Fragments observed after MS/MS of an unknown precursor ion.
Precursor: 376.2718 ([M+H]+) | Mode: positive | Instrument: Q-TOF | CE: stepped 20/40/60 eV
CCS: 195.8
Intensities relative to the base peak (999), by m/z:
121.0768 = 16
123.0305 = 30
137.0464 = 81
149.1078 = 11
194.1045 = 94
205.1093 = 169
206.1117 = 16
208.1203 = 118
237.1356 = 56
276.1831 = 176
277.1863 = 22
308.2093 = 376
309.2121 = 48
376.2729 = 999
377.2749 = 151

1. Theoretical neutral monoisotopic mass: 375.2634
2. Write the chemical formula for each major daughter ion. 308.2093 C15H26N5O2+; 276.1831 C14H22N5O+; 205.1093 C10H13N4O+
3. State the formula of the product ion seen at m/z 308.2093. C15H26N5O2+
4. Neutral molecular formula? C20H33N5O2
5. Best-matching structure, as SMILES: COCC1(C)CCN(c2nnc(C(=O)N3CCCC3)n2CCC2CC2)CC1
